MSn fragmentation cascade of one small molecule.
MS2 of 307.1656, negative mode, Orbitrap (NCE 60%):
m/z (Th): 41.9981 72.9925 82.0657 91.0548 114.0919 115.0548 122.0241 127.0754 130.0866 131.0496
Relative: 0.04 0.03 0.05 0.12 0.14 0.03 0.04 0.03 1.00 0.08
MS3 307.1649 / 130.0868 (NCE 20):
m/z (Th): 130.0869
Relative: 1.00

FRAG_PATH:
C16H23N2O4-, minus C10H11NO2 gives C6H12NO2-
adduct: [M-H]-
formula: C16H24N2O4
class: Peptidomimetics / Hybrid peptides
np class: Amino acids and Peptides / Small peptides / Dipeptides
smiles: c1ccc(CC(N)C(O)C(=O)NC(CC(C)C)C(=O)O)cc1
name: Bestatin
